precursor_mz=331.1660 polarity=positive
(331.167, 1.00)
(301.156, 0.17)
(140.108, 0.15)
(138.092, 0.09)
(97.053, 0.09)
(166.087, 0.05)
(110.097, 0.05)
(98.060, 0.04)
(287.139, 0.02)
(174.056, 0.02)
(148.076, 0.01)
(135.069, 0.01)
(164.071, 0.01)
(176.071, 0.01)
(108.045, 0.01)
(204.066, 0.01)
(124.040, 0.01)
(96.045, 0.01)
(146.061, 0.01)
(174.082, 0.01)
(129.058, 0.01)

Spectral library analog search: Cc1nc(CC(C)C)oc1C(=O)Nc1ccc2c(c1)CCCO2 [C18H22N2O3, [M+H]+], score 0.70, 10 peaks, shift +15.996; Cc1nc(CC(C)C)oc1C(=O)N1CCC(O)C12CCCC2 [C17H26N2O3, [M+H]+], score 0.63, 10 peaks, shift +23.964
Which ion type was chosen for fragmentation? [M+H]+
Elemental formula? C18H22N2O4
Q: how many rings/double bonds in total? 9
Give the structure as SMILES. Cc1nc(CC(C)C)oc1C(=O)Nc1ccc(OC2COC2)cc1
Best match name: 4-methyl-2-(2-methylpropyl)-N-[4-(oxetan-3-yloxy)phenyl]-1,3-oxazole-5-carboxamide
Instrument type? Bruker timsTOF Pro 2
Energy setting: stepped 20/40/60 eV
CCS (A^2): 192.6
